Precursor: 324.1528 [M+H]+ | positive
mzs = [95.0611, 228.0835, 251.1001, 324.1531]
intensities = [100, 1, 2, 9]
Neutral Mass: 323.1445
Candidate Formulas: C11H22F5N3S (+0.2 ppm), C16H19F2N3O2 (+3.1 ppm), C18H26ClNS (-6.0 ppm), C12H26N3O3PS (+7.0 ppm); 34 CHNOPSFCl formulas within 10 ppm
Formula: C16H19F2N3O2
Groups: tertiary amine, benzene ring, morpholine, pyrazole
Smiles: Cn1nccc1CN1CCOC(c2cccc(OC(F)F)c2)C1
Instrument: Bruker timsTOF Pro 2
Collision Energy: stepped 20/40/60 eV
Ccs: 178.1
